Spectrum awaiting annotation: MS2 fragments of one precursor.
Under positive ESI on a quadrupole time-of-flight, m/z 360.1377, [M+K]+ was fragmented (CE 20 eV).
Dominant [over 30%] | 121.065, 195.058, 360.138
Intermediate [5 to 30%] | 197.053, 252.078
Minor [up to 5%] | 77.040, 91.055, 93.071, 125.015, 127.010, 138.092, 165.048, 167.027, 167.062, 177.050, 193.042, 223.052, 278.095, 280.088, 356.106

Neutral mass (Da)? 321.1729
Give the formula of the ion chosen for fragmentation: C21H23KNO2+
What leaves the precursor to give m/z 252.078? C7H8O
Proposed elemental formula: C21H23NO2
Sum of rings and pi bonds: 11
Proposed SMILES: COc1ccccc1C1CC1C(=O)NCC1CCc2ccccc21
